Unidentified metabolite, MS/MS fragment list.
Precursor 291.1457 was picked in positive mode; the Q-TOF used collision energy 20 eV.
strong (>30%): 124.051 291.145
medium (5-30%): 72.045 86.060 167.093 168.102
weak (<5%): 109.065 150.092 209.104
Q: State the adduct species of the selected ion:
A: [M+H]+
Q: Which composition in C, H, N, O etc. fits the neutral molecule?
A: C14H18N4O3
Q: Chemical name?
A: N-(1-methyl-1H-pyrazol-4-yl)-3-(5-methylfuran-2-yl)morpholine-4-carboxamide
Q: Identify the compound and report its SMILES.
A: Cc1ccc(C2COCCN2C(=O)Nc2cnn(C)c2)o1
